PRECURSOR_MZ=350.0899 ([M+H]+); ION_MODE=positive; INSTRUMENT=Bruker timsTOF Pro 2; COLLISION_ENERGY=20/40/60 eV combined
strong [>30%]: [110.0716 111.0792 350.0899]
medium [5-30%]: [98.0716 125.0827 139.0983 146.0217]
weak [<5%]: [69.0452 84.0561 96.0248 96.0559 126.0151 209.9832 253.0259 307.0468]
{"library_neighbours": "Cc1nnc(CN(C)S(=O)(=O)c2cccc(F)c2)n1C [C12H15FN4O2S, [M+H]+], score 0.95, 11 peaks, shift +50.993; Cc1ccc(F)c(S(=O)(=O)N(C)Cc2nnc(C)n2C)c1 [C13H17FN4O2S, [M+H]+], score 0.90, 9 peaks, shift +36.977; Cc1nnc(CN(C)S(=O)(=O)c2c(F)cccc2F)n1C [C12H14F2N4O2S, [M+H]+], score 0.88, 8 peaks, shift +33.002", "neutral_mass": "349.0820", "formula": "C12H14F3N5O2S", "groups": "sulfonamide, pyridine, trifluoromethyl", "smiles": "FC(F)(F)c1ccc(S(=O)(=O)N(C)Cc2nnc(C)n2C)cn1"}
